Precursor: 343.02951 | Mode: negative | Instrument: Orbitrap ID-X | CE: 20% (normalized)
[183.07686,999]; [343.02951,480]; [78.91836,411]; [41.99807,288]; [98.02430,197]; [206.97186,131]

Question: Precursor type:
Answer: [M-H]-
Question: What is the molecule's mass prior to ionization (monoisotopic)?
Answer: 344.0372
Question: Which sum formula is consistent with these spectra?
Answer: C13H17BrN2O4
Question: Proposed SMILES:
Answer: Cc1cc(C(=O)NCC(O)CN2CCCC2=O)oc1Br
